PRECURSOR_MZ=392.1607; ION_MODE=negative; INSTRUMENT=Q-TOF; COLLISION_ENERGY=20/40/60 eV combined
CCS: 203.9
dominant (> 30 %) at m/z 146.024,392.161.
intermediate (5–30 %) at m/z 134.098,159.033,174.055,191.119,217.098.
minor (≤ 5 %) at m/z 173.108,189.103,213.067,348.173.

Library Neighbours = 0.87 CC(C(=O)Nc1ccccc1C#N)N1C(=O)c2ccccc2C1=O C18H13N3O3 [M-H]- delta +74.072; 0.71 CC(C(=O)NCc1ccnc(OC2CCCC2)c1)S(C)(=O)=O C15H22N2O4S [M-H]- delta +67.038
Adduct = [M-H]-
Formula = C22H23N3O4
Precursor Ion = C22H22N3O4-
Fragments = 217.098 C12H13N2O2-; 191.119 C11H15N2O-; 174.055 C10H8NO2-; 146.024 C8H4NO2-; 134.098 C9H12N-
Rdbe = 13
Smiles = c1c(C)cc(C)c(NC(=O)CNC(=O)C(C)N2C(=O)c3ccccc3C2=O)c1C
